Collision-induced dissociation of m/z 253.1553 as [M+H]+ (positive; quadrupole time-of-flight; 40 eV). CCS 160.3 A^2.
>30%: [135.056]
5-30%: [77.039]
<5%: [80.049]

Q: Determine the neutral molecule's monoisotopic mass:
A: 252.1474
Q: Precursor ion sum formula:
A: C13H21N2O3+
Q: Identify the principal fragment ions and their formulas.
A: 135.056 C7H7N2O+
Q: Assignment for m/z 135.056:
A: C7H7N2O+
Q: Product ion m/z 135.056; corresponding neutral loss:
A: C6H14O2
Q: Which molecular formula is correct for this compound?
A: C13H20N2O3
Q: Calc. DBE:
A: 5
Q: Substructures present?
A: ester; alcohol; pyrazole
Q: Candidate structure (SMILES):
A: CC(C)(C)n1nc(C(=O)OCCO)cc1C1CC1
